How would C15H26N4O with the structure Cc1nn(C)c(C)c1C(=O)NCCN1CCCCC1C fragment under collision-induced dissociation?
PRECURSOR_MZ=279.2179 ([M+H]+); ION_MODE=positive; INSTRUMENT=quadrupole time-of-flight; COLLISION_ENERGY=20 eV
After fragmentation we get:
m/z 279.219,707 = C15H27N4O+; 180.114,1000 = C9H14N3O+; 137.071,97 = C7H9N2O+.
